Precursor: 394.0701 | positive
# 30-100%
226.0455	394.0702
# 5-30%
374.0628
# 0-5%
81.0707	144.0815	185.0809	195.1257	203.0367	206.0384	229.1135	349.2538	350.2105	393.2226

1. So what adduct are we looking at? [M+Na]+
2. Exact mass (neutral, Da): 371.0803
3. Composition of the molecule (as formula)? C17H16F3NO3S
4. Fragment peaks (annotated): 374.0628 C17H15F2NNaO3S+, 226.0455 C9H8F3NNaO+
5. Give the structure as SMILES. O=S1(=O)C(c2ccccc2)CCN1Cc1cc(F)ccc1OC(F)F
6. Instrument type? Bruker timsTOF Pro 2
7. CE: 20/40/60 eV combined
8. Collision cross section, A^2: 179.3
